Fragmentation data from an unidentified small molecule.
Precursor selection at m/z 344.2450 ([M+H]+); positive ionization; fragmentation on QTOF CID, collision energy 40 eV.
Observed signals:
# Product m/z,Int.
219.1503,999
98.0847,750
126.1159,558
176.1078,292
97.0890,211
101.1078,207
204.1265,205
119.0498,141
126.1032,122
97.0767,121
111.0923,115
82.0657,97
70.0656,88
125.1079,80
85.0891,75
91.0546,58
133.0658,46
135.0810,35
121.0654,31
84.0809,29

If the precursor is [M+H]+, then M = 344.2450 - 1.0073 = 343.2377 Da.
Only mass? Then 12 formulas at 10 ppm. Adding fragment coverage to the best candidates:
C19H29N5O +1.5 ppm, 100%
C16H30FN5O2 -1.8 ppm, 65%
C17H34N3O2P -3.3 ppm, 65%
C18H34ClN3O -3.8 ppm, 62%
The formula C19H29N5O best accounts for the observed fragments, at +1.5 ppm and RDBE 8.
So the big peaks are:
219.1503 C13H19N2O+, loss of C6H11N3
176.1078 C11H14NO+, loss of C8H16N4
126.1159 C7H14N2+, loss of C12H16N3O
98.0847 C5H10N2+, loss of C14H20N3O
97.0890 C6H11N+, loss of C13H19N4O
Pieces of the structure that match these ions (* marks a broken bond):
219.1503 *CN1CCN(CCOc2ccccc2)CC1
126.1159 *CCN1CCN(C*)CC1
Final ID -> CC(C)c1nnc(CN2CCN(CCOc3ccccc3)CC2)n1C | C19H29N5O
